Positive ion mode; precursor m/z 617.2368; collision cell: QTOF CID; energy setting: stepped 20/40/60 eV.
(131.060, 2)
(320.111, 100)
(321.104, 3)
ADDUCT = [2M+Na]+
FORMULA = C15H15N5O2
SMILES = CN1CCC(c2nc(Cn3cnc4ccccc43)no2)C1=O
NAME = 3-{3-[(1H-1,3-benzodiazol-1-yl)methyl]-1,2,4-oxadiazol-5-yl}-1-methylpyrrolidin-2-one
